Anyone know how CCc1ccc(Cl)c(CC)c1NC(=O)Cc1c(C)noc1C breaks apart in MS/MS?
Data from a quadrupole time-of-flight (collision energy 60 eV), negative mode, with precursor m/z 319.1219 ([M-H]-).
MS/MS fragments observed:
#m/z I(rel) ion
69.0355 999
92.0506 559 C6H6N-
110.0601 400 C6H8NO-
94.0290 368 C5H4NO-
82.0289 255 C4H4NO-
108.0452 216 C6H6NO-
83.0503 155
67.0196 134 C4H3O-
108.0486 103
107.0382 85
116.0507 80 C8H6N-
95.0368 65
66.0336 48 C4H4N-
193.0304 43
Collision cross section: 173.4
